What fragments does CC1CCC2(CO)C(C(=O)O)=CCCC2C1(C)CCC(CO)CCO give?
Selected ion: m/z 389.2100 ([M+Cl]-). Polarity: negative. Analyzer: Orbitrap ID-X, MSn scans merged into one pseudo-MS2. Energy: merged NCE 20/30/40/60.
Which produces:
LOW ABUNDANCE: [389.211]
LESS ABUNDANT: [173.045	135.045	179.035	323.221	93.034]
ABUNDANT: [353.231]
